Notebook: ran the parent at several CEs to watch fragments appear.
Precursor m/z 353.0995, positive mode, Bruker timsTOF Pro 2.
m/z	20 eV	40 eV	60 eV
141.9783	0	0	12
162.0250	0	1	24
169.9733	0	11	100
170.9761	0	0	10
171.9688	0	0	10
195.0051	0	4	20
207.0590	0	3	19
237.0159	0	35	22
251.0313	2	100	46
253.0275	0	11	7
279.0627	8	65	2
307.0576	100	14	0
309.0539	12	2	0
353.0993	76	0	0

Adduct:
[M+H]+
Major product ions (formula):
307.0576 C14H15N2O2S2+, 279.0627 C13H15N2OS2+, 251.0313 C11H11N2OS2+, 237.0159 C10H9N2OS2+, 207.0590 C10H11N2OS+, 195.0051 C8H7N2S2+, 162.0250 C8H6N2S+
Identify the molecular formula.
C16H20N2O3S2
Top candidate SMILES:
CCOC(=O)C(C)CCc1nc2sc3c(c2c(=O)[nH]1)CCCS3
